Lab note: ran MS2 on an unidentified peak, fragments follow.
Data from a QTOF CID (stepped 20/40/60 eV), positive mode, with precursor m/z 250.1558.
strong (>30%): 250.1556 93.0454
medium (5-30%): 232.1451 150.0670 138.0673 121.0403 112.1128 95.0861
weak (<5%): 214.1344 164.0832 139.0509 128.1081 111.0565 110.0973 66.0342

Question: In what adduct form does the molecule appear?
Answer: [M+H]+
Question: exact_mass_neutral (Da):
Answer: 249.1477
Question: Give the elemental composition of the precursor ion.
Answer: C13H20N3O2+
Question: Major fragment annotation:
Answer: 232.1451 C13H18N3O+, 121.0403 C6H5N2O+, 93.0454 C5H5N2+
Question: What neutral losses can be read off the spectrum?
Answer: H2O (water) to 232.1451
Question: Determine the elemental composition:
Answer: C13H19N3O2
Question: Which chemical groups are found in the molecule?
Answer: amide; alcohol
Question: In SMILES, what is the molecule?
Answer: Cc1cnc(C(=O)N2CCCC(CO)CC2)cn1
